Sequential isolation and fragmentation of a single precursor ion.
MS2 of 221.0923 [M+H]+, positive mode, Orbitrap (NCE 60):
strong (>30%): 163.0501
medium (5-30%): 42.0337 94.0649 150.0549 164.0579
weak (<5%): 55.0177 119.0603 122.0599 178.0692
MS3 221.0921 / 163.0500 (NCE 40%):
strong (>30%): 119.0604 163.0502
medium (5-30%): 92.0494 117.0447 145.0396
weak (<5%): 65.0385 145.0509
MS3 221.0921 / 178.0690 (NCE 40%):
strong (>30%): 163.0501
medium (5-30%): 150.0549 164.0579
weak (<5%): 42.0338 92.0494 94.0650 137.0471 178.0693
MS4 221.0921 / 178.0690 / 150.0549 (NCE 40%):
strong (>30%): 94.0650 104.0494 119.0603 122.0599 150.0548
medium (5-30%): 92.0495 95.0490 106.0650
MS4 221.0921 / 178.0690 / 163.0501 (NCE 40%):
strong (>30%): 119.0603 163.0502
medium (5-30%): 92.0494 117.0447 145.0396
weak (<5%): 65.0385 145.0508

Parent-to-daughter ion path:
C11H13N2O3+, minus C3H6O gives C8H7N2O2+
Formula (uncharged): C11H12N2O3
Annotated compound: 1-methyl-4-oxo-2,3,4,5-tetrahydro-1H-1,5-benzodiazepine-7-carboxylic acid
SMILES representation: CN1CCC(=O)Nc2cc(C(=O)O)ccc21
